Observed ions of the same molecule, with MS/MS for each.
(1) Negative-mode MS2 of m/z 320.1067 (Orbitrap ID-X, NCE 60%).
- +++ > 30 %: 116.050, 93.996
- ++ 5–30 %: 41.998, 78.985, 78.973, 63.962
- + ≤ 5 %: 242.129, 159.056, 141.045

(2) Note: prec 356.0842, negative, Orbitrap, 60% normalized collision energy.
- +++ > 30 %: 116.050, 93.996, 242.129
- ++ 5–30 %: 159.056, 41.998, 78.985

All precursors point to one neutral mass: 321.1140 from 320.1067 as [M-H]-; 321.1148 from 356.0842 as [M+Cl]-.
What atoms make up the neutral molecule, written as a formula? C15H19N3O3S
Which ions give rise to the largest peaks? from the [M-H]- precursor, 116.050 C8H6N-, 93.996 CH4NO2S-, 78.985 CH3O2S-, 78.973 HNO2S-, 41.998 CNO-
Which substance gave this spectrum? N-(1-methanesulfonylpiperidin-3-yl)-1H-indole-2-carboxamide
Proposed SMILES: CS(=O)(=O)N1CCCC(NC(=O)c2cc3ccccc3[nH]2)C1
